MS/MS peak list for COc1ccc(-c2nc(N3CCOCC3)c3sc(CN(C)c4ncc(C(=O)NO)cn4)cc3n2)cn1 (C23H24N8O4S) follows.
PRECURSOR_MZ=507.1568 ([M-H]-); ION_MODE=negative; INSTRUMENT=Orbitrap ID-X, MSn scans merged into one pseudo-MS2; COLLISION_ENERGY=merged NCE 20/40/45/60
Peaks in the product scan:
mz,intensity,formula
41.998,2,CNO-
55.030,4,
57.993,38,CNO2-
107.049,4,C5H5N3-
108.020,6,C4H2N3O-
108.057,5,C5H6N3-
120.020,2,C5H2N3O-
135.044,4,C6H5N3O-
136.051,3,C6H6N3O-
149.046,4,C6H5N4O-
151.026,3,C5H3N4O2-
166.049,13,
283.065,4,C14H11N4OS-
341.106,6,
507.155,100,C23H23N8O4S-
